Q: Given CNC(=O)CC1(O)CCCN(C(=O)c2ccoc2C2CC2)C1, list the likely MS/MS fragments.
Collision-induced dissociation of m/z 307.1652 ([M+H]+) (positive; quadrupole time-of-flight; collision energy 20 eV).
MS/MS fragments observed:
high (30-100%): 135.0447 [C8H7O2+], 155.1184 [C8H15N2O+], 307.1659 [C16H23N2O4+]
mid (5-30%): 289.1549 [C16H21N2O3+], 107.0493 [C7H7O+], 96.0811 [C6H10N+], 199.1080 [C9H15N2O3+], 181.0978 [C9H13N2O2+]
Collision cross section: 169.8
